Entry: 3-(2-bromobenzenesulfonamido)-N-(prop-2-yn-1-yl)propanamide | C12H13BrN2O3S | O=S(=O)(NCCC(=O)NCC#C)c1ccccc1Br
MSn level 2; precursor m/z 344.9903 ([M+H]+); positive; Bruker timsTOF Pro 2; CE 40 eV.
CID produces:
<m_z>94.0426 154.9499 182.9558 218.9113 247.9379 249.9353</m_z>
<rel_int>28 1000 187 737 94 120</rel_int>
<annotation>"C6H6O+" "C6H4Br+" "" "C6H4BrO2S+" "C7H7BrNO2S+" ""</annotation>
